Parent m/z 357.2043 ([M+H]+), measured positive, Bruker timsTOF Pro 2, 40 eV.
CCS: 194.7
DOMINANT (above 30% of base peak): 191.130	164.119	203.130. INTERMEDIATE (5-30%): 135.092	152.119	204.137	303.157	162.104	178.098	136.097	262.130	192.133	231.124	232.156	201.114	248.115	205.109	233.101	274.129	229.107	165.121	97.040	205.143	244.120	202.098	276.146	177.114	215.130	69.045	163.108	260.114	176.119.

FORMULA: C18H24N6O2
SMILES: CC=CCn1c(=O)c2c(nc(-n3nc(CC)cc3CC)n2C)n(C)c1=O
NAME: 1-(but-2-en-1-yl)-8-(3,5-diethyl-1H-pyrazol-1-yl)-3,7-dimethyl-2,3,6,7-tetrahydro-1H-purine-2,6-dione
